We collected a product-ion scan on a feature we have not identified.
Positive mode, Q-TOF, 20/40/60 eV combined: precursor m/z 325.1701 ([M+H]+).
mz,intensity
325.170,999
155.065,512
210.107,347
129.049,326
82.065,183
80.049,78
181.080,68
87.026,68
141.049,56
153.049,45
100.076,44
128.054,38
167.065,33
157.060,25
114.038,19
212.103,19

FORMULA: C15H24N4O2S
SMILES: Cc1nc(N2CCN(CC(=O)N3CCOCC3)CC2)sc1C
